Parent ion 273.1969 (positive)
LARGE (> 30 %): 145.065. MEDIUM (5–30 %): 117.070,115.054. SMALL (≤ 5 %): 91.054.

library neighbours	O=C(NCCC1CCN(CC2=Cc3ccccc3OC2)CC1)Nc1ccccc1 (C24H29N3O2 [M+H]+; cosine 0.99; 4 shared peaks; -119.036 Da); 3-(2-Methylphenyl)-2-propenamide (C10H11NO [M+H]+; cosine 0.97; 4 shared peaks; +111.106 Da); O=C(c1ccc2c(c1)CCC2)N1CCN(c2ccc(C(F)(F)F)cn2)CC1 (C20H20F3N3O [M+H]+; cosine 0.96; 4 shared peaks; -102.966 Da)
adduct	[M+H]+
neutral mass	272.1889
candidate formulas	C14H25FN2O2 (-1.4 ppm), C17H24N2O (+2.8 ppm), C7H22F2N8O (+4.3 ppm); 8 CHNOPSFCl formulas within 10 ppm
formula	C17H24N2O
precursor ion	C17H25N2O+
name	N-[2-cyclopropyl-2-(dimethylamino)ethyl]-2,3-dihydro-1H-indene-5-carboxamide
smiles	C1CCc2cc(C(=O)NCC(C3CC3)N(C)C)ccc21
instrument	Bruker timsTOF Pro 2
collision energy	40 eV
ccs	171.6
